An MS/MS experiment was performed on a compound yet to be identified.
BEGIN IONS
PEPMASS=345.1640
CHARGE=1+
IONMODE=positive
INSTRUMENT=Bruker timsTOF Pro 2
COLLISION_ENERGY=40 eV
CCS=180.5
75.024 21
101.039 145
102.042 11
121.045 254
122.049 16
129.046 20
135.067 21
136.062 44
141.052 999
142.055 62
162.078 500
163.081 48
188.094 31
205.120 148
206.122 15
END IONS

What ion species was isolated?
[M+H]+
Determine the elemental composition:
C17H18F2N6
Structure, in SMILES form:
CC(c1ccc(F)cc1F)N1CCN(c2ncnc3nc[nH]c23)CC1
